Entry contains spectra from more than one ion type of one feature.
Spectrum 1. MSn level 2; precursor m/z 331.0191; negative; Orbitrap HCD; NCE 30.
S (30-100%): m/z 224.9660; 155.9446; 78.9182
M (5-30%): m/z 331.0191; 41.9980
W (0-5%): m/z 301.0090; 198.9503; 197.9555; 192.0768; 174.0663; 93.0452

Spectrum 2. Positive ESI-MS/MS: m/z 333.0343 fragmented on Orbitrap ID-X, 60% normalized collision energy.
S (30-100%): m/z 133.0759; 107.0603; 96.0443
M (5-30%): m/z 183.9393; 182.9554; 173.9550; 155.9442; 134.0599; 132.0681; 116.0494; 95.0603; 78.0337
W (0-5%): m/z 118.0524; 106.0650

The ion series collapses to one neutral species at 332.0264 from 331.0191 as [M-H]-, 332.0270 from 333.0343 as [M+H]+.
{"formula": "C14H13BrN4O", "fragments": "from the [M-H]- precursor, 224.9660 C8H6BrN2O-, 174.0663 C9H8N3O-, 155.9446 C5H3BrN-, 78.9182 Br-, 41.9980 CNO-", "smiles": "Brc1cncc(C(=O)NC2CN(c3ccccn3)C2)c1"}
